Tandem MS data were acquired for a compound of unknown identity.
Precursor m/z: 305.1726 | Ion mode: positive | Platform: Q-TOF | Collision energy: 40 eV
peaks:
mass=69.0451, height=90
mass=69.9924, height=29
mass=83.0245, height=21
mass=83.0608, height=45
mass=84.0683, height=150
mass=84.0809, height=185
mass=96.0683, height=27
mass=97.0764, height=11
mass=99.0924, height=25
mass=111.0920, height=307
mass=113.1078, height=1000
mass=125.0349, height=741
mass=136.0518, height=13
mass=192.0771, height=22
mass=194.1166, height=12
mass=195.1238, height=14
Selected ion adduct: [M+H]+. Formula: C14H20N6O2. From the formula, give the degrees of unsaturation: 8. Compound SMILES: CCN1CCN(C(=O)Nc2cc(C)on2)CC1c1ncc[nH]1.
